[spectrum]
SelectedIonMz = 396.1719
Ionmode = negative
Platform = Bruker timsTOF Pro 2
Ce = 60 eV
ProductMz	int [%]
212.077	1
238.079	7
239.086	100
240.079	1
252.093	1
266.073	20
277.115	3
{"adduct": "[M-H]-", "precursor_ion": "C22H23FN3O3-", "formula": "C22H24FN3O3", "smiles": "COCC1(C(=O)Nc2ccc3[nH]c(Cc4ccc(F)cc4)nc3c2)CCOCC1"}
